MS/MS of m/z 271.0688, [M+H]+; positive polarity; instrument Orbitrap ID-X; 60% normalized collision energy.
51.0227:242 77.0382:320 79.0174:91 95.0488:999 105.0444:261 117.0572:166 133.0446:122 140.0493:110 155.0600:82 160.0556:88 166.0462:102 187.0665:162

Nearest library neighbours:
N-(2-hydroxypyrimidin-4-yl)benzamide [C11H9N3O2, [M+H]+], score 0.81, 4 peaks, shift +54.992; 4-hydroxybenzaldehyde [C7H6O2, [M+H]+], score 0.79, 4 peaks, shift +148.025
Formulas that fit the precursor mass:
C12H9F3N2O2 (-0.3 ppm), C10H6N8O2 (+0.6 ppm), C11H20Cl2OS (+1.2 ppm), C8H15ClN2O6 (-1.3 ppm), C7H15FN4O2S2 (-1.9 ppm); 19 CHNOPSFCl formulas within 5 ppm
Deduce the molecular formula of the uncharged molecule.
C12H9F3N2O2
Ion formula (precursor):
C12H10F3N2O2+
Report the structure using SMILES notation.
Cc1nn(-c2ccccc2)c(C(F)(F)F)c1C(=O)O
Exam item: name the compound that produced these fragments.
3-methyl-1-phenyl-5-(trifluoromethyl)-1H-pyrazole-4-carboxylic acid
